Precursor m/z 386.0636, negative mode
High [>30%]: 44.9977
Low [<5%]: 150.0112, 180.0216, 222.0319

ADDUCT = [M+HCOO]-
CANDIDATE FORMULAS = C16H17ClFNO2S (+0.4 ppm), C8H19Cl2F2N5OS (-0.4 ppm), C11H20ClF4NS2 (-2.3 ppm), C13H18ClF2NO3S (-2.9 ppm), C12H10F3N7S (-4.8 ppm); 50 CHNOPSFCl formulas within 5 ppm
FORMULA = C16H17ClFNO2S
FRAGMENTS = 222.0319 C11H9ClNO2-; 180.0216 C9H7ClNO-; 150.0112 C8H5ClN-
GROUPS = amide, alcohol, benzene ring, thiophene, aryl fluoride, aryl chloride
SMILES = CC(O)(CNC(=O)Cc1c(F)cccc1Cl)Cc1ccsc1
INSTRUMENT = Orbitrap ID-X
COLLISION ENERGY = NCE 60
